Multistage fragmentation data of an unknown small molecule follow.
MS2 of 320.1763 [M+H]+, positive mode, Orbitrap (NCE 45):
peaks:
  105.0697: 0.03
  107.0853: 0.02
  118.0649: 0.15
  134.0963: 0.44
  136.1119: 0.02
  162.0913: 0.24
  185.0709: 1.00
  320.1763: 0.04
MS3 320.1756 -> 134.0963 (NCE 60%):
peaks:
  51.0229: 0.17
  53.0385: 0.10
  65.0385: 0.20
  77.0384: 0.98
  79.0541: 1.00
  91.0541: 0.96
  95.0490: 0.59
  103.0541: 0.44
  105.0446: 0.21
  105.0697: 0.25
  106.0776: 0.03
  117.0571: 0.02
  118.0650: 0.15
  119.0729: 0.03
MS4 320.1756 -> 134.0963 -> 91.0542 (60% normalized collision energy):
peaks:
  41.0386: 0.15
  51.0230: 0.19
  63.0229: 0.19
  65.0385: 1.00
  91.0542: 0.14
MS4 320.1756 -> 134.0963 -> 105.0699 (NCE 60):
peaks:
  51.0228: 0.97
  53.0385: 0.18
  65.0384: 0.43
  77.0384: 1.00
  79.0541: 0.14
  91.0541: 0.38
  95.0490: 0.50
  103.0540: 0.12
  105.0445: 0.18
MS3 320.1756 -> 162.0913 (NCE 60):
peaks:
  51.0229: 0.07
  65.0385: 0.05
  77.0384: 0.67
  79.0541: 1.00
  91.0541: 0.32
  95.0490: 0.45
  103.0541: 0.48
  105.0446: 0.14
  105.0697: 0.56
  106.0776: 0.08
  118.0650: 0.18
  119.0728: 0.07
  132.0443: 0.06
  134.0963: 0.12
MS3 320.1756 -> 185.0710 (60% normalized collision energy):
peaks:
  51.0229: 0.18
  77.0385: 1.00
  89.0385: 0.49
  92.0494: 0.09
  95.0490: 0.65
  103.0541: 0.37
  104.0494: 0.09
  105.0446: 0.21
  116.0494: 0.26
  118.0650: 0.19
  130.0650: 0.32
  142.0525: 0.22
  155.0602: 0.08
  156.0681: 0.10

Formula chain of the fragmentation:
C20H22N3O+ -(C11H10N2O)-> C9H12N+ -(C2H5N)-> C7H7+
C20H22N3O+ -(C11H10N2O)-> C9H12N+ -(CH3N)-> C8H9+
C20H22N3O+ -(C10H10N2)-> C10H12NO+
C20H22N3O+ -(C9H13N)-> C11H9N2O+
1. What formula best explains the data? C20H21N3O
2. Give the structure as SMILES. Cc1ccc(N(C)C(=O)c2cnn(-c3ccccc3)c2C)c(C)c1
